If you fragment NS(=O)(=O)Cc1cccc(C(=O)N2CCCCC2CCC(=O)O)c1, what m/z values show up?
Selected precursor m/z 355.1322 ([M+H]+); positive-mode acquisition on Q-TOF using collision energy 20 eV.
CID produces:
x = [140.1077, 198.0224, 274.1441, 337.1223, 355.1331]
y = [11, 100, 2, 9, 43]
ion = ["C8H14NO+", "C8H8NO3S+", "C16H20NO3+", "C16H21N2O4S+", "C16H23N2O5S+"]
Ion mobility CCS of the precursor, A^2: 179.7
